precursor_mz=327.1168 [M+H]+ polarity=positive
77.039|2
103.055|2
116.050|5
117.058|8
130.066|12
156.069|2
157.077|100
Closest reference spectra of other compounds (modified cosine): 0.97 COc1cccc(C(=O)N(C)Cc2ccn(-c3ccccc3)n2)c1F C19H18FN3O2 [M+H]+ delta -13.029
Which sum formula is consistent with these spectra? C18H18N2O2S
Formula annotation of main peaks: 157.077 C10H9N2+
Resolved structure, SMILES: O=S(=O)(CCc1ccccc1)Cc1ccn(-c2ccccc2)n1
Which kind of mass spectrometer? Bruker timsTOF Pro 2
Collision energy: 40 eV
CCS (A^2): 175.7
